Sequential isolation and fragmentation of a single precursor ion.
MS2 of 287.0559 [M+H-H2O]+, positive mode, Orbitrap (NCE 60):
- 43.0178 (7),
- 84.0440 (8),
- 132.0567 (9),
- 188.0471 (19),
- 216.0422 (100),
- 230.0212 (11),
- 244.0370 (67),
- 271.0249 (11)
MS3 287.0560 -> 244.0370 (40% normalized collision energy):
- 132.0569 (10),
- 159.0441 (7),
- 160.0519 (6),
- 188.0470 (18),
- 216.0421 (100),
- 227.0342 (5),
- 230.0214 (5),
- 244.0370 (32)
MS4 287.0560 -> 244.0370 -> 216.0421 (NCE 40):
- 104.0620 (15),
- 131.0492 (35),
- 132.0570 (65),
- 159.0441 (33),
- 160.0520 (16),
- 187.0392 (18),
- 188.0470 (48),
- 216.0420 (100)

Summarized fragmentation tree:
C15H11O6+ -(C2H3O)-> C13H8O5+ -(CO)-> C12H8O4+
Give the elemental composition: C15H12O7
What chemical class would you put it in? Benzopyrans / 1-benzopyrans
What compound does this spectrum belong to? 8-hydroxy-7-methoxy-3-methyl-10-oxo-1H-pyrano[4,3-b]chromene-9-carboxylic acid
Tentative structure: COc1cc2oc3c(c(=O)c2c(C(=O)O)c1O)COC(C)=C3
